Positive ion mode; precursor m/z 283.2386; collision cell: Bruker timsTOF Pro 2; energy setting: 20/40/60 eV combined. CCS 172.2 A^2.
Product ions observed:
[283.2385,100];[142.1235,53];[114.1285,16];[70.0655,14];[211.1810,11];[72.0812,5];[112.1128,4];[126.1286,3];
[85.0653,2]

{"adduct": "[M+H]+", "neutral_mass": "282.2307", "precursor_ion": "C16H31N2O2+", "formula": "C16H30N2O2", "smiles": "CC1CC(C)CN(C(=O)CN2CC(C)OCC2(C)C)C1"}
